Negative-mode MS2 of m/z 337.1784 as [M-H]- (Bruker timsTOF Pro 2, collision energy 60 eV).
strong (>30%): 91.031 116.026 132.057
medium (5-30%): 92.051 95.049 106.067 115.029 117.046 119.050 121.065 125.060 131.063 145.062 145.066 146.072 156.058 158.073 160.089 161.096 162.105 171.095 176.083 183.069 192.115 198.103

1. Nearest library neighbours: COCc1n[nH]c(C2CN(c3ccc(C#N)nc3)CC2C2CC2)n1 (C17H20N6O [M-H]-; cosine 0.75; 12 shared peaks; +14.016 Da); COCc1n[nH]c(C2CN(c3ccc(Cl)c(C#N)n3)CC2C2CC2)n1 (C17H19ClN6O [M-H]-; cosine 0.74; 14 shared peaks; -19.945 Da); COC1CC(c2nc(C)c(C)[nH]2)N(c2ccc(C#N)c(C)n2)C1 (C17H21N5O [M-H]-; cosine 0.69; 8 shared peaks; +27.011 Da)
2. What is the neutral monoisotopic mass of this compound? 338.1855
3. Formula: C18H22N6O
4. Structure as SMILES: COCc1n[nH]c(C2CN(c3ccc(C#N)c(C)n3)CC2C2CC2)n1
